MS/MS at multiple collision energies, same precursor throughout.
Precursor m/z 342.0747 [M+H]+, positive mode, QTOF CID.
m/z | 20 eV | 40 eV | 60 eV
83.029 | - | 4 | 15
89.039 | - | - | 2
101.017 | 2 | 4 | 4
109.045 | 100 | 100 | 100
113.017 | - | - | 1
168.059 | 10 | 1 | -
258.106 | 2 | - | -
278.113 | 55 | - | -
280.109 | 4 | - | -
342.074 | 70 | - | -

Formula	C14H16FN3O2S2
Smiles	O=S(=O)(Cc1ccc(F)cc1)N1CCN(c2nccs2)CC1
